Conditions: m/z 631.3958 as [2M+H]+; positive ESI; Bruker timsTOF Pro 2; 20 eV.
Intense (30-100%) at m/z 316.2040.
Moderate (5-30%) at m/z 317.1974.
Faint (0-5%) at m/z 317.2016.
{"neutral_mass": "315.1947", "formula": "C18H25N3O2", "fragments": "316.2040 C18H26N3O2+", "rdbe": "8"}
